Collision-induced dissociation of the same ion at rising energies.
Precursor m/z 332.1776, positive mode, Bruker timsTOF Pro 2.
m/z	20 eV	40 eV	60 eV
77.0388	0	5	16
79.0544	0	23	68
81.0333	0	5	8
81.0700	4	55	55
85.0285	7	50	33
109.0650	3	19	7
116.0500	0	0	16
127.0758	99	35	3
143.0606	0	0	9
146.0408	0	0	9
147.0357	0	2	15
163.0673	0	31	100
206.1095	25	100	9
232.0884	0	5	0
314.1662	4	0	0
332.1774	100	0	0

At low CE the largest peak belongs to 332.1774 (C18H23FN3O2+); by high CE, 163.0673 (C9H8FN2+) is largest.
- Determine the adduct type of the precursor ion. [M+H]+
- What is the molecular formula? C18H22FN3O2
- SMILES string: C1CCOC1CCC(=O)N1CCN(c2ccc(C#N)cc2F)CC1
